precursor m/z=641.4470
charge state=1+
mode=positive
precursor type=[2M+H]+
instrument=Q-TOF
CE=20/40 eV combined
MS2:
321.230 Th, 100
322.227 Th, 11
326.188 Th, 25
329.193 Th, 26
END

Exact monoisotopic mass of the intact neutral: 320.2212
Chemical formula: C17H28N4O2
